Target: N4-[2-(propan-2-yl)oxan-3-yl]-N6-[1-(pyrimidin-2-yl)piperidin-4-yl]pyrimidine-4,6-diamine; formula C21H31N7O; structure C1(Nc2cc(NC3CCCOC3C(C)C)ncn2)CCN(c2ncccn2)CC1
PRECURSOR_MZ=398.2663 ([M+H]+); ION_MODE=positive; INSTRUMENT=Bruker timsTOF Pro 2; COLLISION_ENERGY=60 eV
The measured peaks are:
m/z | intensity
71.0494 | 6
79.0295 | 8
81.0448 | 5
96.0563 | 6
106.0403 | 5
108.0559 | 100
111.0674 | 11
120.0560 | 4
134.0716 | 77
147.0793 | 4
160.0865 | 5
162.1029 | 48
